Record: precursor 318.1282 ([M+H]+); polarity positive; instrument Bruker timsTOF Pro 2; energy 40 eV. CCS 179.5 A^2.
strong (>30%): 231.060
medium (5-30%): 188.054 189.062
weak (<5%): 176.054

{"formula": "C16H19N3O2S", "smiles": "Cc1nc(-c2ccccc2)sc1CNC(=O)N1CCOCC1", "name": "N-[(4-methyl-2-phenyl-1,3-thiazol-5-yl)methyl]morpholine-4-carboxamide"}
